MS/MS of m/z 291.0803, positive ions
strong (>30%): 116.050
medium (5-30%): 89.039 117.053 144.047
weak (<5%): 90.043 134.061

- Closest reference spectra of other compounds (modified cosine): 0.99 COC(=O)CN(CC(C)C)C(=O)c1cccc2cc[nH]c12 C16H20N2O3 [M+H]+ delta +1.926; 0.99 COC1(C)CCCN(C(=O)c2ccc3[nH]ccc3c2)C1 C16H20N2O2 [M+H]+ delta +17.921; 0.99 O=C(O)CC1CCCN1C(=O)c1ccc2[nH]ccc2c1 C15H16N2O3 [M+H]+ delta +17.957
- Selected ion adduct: [M+H]+
- State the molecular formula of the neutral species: C14H14N2O3S
- Major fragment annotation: 116.050 C8H6N+
- SMILES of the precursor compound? O=C(NC1(C(=O)O)CCSC1)c1cccc2[nH]ccc12
- Instrument: Bruker timsTOF Pro 2
- Energy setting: 60 eV
- CCS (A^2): 162.7
